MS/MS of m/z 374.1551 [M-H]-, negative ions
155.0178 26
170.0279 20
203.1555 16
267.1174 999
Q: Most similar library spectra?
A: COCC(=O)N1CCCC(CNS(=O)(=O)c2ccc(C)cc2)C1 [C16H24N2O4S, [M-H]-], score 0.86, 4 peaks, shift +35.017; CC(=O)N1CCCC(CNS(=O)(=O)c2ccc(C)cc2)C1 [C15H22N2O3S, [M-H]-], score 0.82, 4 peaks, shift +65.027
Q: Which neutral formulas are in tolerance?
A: C19H25N3O3S (+1.9 ppm), C13H27F2N3O5S (-4.2 ppm), C13H26N7O2PS (+4.7 ppm), C17H22FN7S (-4.7 ppm), C20H26NO4P (+6.5 ppm); 82 CHNOPSFCl formulas within 10 ppm
Q: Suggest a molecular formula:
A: C19H25N3O3S
Q: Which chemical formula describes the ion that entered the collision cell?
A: C19H24N3O3S-
Q: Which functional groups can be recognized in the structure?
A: tertiary amine; sulfonamide; benzene ring; pyridine; piperidine
Q: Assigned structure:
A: Cc1ccc(S(=O)(=O)NCC2CCCN(Cc3ncccc3O)C2)cc1
Q: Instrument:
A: Bruker timsTOF Pro 2
Q: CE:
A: 40 eV
Q: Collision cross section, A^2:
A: 187.0
